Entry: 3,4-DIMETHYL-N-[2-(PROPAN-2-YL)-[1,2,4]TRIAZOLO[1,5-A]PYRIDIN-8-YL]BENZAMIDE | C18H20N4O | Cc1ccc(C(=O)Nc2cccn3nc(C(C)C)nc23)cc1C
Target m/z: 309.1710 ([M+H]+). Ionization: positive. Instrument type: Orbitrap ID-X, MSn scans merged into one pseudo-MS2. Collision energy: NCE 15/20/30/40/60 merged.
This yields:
strong (>30%): 291.161 [C18H19N4+] 309.171 [C18H21N4O+]
medium (5-30%): 79.054 105.070 [C8H9+] 133.065 [C9H9O+] 222.103 249.114 [C15H13N4+] 275.129 [C17H15N4+]
